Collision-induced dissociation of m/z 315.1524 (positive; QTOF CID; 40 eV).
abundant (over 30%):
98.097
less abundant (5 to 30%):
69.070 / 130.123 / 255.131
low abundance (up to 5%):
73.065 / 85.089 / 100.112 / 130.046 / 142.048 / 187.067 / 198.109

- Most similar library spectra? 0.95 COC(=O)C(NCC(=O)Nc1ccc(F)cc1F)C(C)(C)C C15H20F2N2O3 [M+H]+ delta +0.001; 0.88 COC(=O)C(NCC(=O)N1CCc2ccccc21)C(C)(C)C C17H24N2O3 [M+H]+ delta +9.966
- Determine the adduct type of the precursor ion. [M+H]+
- Which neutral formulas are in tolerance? C18H22N2OS (-0.5 ppm), C10H26N4O3S2 (+1.6 ppm), C15H20F2N2O3 (+2.9 ppm), C13H17F3N6 (-5.0 ppm), C9H21F2N6O2P (+6.2 ppm); 40 CHNOPSFCl formulas within 10 ppm
- Elemental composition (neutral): C15H20F2N2O3
- What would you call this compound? methyl 2-({[(2,5-difluorophenyl)carbamoyl]methyl}amino)-3,3-dimethylbutanoate
- SMILES: COC(=O)C(NCC(=O)Nc1cc(F)ccc1F)C(C)(C)C
